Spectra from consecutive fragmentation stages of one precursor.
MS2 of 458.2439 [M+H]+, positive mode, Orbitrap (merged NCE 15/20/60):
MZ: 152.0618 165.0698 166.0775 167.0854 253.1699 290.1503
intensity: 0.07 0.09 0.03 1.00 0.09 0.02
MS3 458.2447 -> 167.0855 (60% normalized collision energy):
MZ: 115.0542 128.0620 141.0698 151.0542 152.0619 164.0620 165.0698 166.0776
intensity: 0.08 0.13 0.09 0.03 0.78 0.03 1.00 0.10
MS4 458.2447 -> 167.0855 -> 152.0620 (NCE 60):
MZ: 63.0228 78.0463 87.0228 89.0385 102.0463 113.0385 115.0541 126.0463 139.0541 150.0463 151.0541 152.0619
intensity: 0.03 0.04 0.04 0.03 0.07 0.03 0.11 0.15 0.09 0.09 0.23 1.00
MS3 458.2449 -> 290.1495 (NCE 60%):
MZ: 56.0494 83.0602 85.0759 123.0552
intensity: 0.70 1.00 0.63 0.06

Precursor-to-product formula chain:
C28H32N3O3+ -(C15H21N3O3)-> C13H11+ -(CH3)-> C12H8+
C28H32N3O3+ -(C13H12)-> C15H20N3O3+
Anyone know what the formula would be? C28H31N3O3
Q: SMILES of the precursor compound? COC(=O)C(Cc1ccccc1)NC(=O)N1CCN(C(c2ccccc2)c2ccccc2)CC1
